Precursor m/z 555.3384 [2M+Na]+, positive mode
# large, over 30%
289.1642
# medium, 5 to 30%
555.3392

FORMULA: C13H22N4O2
FRAGMENTS: 289.1642 C13H22N4NaO2+
RDBE: 5
INSTRUMENT: Bruker timsTOF Pro 2
COLLISION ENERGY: 20 eV
CCS: 219.1
